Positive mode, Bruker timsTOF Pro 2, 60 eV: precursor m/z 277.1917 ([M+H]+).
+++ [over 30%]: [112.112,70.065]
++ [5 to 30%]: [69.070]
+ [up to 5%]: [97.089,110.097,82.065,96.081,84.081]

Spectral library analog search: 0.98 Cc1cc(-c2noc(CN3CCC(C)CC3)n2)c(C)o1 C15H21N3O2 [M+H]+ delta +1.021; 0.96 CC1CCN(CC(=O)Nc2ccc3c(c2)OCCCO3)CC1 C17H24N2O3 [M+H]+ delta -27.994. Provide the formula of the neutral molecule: C16H24N2O2. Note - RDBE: 6. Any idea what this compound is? N-(2-methoxyphenyl)-3-(4-methylpiperidin-1-yl)propanamide. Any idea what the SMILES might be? COc1ccccc1NC(=O)CCN1CCC(C)CC1.
